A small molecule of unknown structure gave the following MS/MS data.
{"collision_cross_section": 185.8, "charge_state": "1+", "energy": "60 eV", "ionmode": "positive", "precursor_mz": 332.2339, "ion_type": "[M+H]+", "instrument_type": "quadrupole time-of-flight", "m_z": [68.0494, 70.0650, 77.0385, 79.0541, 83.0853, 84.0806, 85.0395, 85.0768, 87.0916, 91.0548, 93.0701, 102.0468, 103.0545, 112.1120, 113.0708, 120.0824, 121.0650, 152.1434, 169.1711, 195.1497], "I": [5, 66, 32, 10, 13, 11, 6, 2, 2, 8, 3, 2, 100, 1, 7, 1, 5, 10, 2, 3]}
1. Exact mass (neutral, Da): 331.2260
2. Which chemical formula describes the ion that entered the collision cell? C19H30N3O2+
3. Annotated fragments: 103.0545 C8H7+; 84.0806 C5H10N+; 83.0853 C6H11+; 77.0385 C6H5+; 70.0650 C4H8N+
4. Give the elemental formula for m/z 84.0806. C5H10N+
5. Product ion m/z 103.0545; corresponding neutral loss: C11H23N3O2
6. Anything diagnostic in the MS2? 91.0548 = benzyl/tropylium; 77.0385 = phenyl; 70.0650 = pyrrolinium (proline/pyrrolidine immonium)
7. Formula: C19H29N3O2
8. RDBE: 7
9. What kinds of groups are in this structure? alcohol, tertiary amine, urea, benzene ring, pyrrolidine
10. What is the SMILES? N(C(=O)NC1CCN(CC2CCCC2)C1)C(CO)c1ccccc1
